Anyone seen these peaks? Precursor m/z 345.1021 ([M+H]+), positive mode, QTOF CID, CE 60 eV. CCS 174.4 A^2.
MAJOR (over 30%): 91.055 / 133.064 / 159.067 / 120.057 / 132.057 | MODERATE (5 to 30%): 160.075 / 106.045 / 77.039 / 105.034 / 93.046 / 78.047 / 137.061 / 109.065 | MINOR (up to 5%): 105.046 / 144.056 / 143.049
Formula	C16H16N4O3S
Groups	methoxy; sulfonamide; benzene ring; pyridine; pyrazole
Smiles	COc1ccc(S(=O)(=O)Nc2cccnc2-n2cccn2)cc1C
